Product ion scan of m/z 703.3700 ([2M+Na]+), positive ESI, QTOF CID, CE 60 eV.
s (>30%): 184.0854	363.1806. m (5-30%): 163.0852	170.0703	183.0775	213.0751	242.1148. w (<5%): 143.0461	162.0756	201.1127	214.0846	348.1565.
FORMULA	C19H24N4O2
SMILES	Cc1cccc(C)c1OCC(=O)NCC1CCCN1c1cccnn1
NAME	2-(2,6-dimethylphenoxy)-N-{[1-(pyridazin-3-yl)pyrrolidin-2-yl]methyl}acetamide
